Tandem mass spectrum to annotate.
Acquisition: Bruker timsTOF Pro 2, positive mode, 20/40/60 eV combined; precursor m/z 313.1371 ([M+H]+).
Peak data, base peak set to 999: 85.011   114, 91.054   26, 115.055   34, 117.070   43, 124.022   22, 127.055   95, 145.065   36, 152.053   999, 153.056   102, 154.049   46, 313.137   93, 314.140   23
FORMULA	C18H20N2OS
SMILES	CC(NC(=O)C1CC1c1ccccc1)c1csc(C2CC2)n1
